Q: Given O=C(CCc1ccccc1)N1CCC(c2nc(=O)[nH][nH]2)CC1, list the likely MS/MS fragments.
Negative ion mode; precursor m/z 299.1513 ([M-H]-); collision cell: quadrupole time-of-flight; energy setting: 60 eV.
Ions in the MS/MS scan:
167.0938:100[C7H11N4O-] 165.0778:55[C7H9N4O-] 110.0361:44[C4H4N3O-] 167.0883:24 124.0509:13[C5H6N3O-] 138.0667:5[C6H8N3O-]
